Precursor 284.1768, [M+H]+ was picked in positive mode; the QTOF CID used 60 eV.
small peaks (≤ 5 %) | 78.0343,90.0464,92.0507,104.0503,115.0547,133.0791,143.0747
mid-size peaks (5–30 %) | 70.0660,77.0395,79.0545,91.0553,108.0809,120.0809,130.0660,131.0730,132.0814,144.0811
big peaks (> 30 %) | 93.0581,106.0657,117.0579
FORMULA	C17H21N3O
SMILES	CN(c1ccccc1)C1CCN(C(=O)CC2(C#N)CC2)C1
